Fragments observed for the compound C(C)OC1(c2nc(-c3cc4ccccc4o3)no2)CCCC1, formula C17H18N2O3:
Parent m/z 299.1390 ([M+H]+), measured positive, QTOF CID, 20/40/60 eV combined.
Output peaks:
67.054 (567, C5H7+), 85.065 (999, C5H9O+), 95.050 (924, C6H7O+), 107.050 (53), 113.098 (676, C7H13O+), 115.057 (61), 134.063 (57), 147.116 (30), 155.081 (32), 159.055 (75), 161.069 (31), 162.094 (54), 174.126 (37), 200.109 (167), 227.115 (34), 233.099 (34), 253.098 (560, C15H13N2O2+), 299.138 (32)
